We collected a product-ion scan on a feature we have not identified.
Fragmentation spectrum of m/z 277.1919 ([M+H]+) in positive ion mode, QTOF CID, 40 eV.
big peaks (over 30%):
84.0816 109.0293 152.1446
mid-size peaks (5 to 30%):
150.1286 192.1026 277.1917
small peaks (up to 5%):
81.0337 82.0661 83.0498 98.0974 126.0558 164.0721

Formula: C16H24N2O2
Groups: amide, tertiary amine, piperidine, furan
Smiles: Cc1cc(C(=O)NC2CCN(C3CCCC3)CC2)co1
